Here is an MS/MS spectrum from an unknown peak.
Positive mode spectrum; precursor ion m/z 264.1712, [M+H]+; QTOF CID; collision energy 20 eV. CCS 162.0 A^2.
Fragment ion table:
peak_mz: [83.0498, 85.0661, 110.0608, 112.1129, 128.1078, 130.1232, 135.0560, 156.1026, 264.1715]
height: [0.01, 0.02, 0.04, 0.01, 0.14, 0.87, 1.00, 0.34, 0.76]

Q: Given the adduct [M+H]+, what is the neutral mass? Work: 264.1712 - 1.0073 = 263.1639 Da.
10 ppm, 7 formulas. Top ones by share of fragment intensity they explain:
C14H21N3O2 +2.1 ppm, 99%
C11H22FN3O3 -2.3 ppm, 56%
C12H26NO3P -4.2 ppm, 56%
C7H18FN9O +7.9 ppm, 44%
With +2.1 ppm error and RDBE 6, C14H21N3O2 fits the fragments better than the alternatives.
MS2 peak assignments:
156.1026 C8H14NO2+, loss of C6H8N2
135.0560 C7H7N2O+, loss of C7H15NO
130.1232 C7H16NO+, loss of C7H6N2O
128.1078 C7H14NO+, loss of C7H8N2O
110.0608 C6H8NO+, loss of C8H14N2O
The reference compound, CCN(CC1CCCO1)C(=O)Nc1ccncc1C, has the formula C14H21N3O2.
